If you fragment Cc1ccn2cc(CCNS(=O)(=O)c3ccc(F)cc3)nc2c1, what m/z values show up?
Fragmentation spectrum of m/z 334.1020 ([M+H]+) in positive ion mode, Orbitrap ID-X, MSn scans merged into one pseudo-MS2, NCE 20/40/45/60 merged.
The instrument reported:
**High (30-100%)** 145.076 [C9H9N2+], 146.084 [C9H10N2+], 159.092 [C10H11N2+], 334.102 [C16H17FN3O2S+]
**Mid (5-30%)** 65.039, 66.046, 92.049, 93.057, 110.060, 119.060 [C7H7N2+], 147.092 [C9H11N2+], 174.103 [C10H12N3+]
